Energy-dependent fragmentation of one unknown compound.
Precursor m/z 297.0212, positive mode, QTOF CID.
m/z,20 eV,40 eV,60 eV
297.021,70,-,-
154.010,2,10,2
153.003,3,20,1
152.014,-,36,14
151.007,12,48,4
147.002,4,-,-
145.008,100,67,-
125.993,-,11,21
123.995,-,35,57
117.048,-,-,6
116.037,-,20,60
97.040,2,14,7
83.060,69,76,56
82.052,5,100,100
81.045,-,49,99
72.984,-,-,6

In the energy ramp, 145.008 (C4H5N2O2S+) starts as the base peak and 82.052 (C4H6N2+) ends as it.
Question: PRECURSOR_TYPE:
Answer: [M+H]+
Question: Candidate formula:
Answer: C11H9ClN4O2S
Question: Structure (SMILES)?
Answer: Cn1cc(S(=O)(=O)Nc2cc(Cl)ccc2C#N)cn1
